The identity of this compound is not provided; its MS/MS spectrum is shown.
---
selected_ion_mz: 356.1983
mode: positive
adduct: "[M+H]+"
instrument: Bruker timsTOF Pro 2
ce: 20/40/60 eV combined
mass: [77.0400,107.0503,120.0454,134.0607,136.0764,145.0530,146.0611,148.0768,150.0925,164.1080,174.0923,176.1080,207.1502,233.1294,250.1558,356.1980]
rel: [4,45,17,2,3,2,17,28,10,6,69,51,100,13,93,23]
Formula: C20H25N3O3
Name: 3-[(4-ethyl-3,4-dihydro-2H-1,4-benzoxazin-2-yl)methyl]-1-[(4-hydroxyphenyl)methyl]-3-methylurea
Smiles: CCN1CC(CN(C)C(=O)NCc2ccc(O)cc2)Oc2ccccc21
